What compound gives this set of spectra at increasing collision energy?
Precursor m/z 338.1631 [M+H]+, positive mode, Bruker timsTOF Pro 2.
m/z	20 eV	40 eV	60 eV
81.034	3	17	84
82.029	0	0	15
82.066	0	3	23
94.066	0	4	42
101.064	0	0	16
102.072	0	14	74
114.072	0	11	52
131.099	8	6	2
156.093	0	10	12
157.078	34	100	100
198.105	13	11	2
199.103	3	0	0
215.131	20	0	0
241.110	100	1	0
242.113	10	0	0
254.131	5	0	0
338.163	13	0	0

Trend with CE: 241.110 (C10H14FN4O2+) dominant early, 157.078 (C7H10FN2O+) dominant late.
- Peak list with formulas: 241.110 C10H14FN4O2+, 215.131 C9H16FN4O+, 198.105 C9H13FN3O+, 157.078 C7H10FN2O+, 156.093 C7H11FN3+, 114.072 C6H9FN+, 102.072 C5H9FN+, 101.064 C5H8FN+
- Predicted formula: C15H20FN5O3
- Elucidated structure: C(=O)(NCc1ccco1)NCC1CC(F)CN1Cc1noc(C)n1
